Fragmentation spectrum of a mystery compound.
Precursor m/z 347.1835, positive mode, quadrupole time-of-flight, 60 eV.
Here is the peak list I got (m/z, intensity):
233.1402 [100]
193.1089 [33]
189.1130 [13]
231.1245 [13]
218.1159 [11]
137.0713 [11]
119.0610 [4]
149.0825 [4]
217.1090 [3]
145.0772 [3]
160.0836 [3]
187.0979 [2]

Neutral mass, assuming [M+H]+: 347.1835 - 1.0073 = 346.1762 Da.
Taking C16H22N6O3 from the 49 candidates at 10 ppm (+2.6 ppm error, RDBE 9).
Product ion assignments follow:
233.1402 C12H17N4O+, loss of C4H6N2O2
231.1245 C12H15N4O+, loss of C4H8N2O2
193.1089 C9H13N4O+, loss of C7H10N2O2
189.1130 C10H13N4+, loss of C6H10N2O3
137.0713 C7H9N2O+, loss of C9H14N4O2
Substructures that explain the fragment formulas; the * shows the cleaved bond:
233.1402 *C1CN(c2cc(N3CCOCC3)ncn2)CC1*
231.1245 *C1CN(c2cc(N3CCOCC3)ncn2)CC1*
Candidate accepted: Cn1cc(OC2CN(c3cc(N4CCOCC4)ncn3)CC2O)cn1, C16H22N6O3.
